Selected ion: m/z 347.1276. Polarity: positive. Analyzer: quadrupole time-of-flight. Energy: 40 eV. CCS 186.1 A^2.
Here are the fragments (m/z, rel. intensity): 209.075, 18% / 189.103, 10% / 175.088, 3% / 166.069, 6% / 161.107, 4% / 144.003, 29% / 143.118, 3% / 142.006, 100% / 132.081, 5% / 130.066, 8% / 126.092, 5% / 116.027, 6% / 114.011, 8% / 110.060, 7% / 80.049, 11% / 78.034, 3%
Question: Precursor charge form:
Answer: [M+H]+
Question: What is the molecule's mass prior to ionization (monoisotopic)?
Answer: 346.1197
Question: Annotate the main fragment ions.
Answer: 189.103 C11H13N2O+; 142.006 C6H5ClNO+; 132.081 C9H10N+; 130.066 C9H8N+; 116.027 C5H7ClN+; 114.011 C5H5ClN+; 110.060 C6H8NO+; 80.049 C5H6N+
Question: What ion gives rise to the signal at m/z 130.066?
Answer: C9H8N+
Question: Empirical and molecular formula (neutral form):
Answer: C17H19ClN4O2
Question: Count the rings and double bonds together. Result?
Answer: 10
Question: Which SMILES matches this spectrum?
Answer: CN1C(=O)CC(CNC(=O)c2cc(Cl)cn2C)C1c1ccncc1
